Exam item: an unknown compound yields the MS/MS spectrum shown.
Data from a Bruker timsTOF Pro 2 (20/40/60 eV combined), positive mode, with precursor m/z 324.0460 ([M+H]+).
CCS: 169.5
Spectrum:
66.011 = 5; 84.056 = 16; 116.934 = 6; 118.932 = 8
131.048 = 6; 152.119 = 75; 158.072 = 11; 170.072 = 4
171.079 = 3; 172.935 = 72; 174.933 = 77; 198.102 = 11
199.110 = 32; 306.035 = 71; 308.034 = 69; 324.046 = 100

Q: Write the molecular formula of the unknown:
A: C12H14BrN5O
Q: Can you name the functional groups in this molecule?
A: amide; pyrazole; aryl bromide
Q: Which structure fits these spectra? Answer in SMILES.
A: O=C(Nc1cc(C2CCCC2)[nH]n1)c1[nH]ncc1Br
